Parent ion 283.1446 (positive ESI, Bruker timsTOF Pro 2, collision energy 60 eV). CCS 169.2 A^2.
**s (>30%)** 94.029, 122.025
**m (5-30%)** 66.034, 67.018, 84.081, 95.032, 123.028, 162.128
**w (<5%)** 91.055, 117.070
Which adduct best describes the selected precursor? [M+H]+
Proposed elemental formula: C17H18N2O2
Write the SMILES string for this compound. O=C(c1cccnc1O)N1CCC(c2ccccc2)CC1
Give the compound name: 3-(4-phenylpiperidine-1-carbonyl)pyridin-2-ol
